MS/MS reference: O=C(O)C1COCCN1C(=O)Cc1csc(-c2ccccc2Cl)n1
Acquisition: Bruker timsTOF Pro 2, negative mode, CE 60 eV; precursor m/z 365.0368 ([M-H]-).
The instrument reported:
mass  intensity  annotation
68.9806  141  C3HS-
96.9756  108
130.0510  1000  C5H8NO3-
